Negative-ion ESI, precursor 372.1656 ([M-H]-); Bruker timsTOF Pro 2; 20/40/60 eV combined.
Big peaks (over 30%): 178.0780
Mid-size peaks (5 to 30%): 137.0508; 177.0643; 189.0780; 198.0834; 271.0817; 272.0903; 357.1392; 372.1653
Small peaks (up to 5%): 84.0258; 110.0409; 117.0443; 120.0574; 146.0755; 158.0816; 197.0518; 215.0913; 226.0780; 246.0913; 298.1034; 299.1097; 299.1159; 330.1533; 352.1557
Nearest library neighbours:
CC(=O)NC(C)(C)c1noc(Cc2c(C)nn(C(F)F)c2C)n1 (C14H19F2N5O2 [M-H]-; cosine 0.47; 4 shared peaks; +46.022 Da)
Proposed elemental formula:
C16H22F3N5O2
Give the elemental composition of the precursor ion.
C16H21F3N5O2-
Which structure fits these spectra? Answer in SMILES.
CC(=O)NC(C)(C)c1noc(C(C)c2c(C)nn(CC(F)(F)F)c2C)n1
